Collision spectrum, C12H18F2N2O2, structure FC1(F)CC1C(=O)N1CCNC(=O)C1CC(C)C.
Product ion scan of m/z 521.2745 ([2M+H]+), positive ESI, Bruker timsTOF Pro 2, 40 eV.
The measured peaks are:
peak_mz	Abundance
233.147	100
148.057	29
213.139	26
Ion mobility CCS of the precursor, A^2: 219.8
